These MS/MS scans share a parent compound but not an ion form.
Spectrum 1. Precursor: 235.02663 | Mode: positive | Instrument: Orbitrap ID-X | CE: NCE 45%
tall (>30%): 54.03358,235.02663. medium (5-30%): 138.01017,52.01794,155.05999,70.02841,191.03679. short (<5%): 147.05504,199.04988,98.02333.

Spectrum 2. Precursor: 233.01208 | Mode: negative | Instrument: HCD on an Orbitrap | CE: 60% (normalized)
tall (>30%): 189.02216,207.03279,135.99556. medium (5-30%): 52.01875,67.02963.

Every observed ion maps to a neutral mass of 234.0194 from 235.02663 as [M+H]+; 234.0194 from 233.01208 as [M-H]-.
Formula	C11H7ClN2O2
Fragments	from the [M-H]- precursor, 189.02216 C10H6ClN2-
Name	2-(2-CHLOROPHENYL)PYRIMIDINE-5-CARBOXYLIC ACID
Smiles	O=C(O)c1cnc(-c2ccccc2Cl)nc1
